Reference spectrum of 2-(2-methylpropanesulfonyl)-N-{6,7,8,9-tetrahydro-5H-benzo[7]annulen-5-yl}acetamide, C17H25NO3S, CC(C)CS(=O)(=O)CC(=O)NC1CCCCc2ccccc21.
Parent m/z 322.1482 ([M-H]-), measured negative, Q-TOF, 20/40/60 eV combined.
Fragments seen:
(78.986 100)(CH3O2S-)  (135.049 91)(C5H11O2S-)  (322.149 84)(C17H24NO3S-)  (63.963 22)(O2S-)  (93.001 3)(C2H5O2S-)
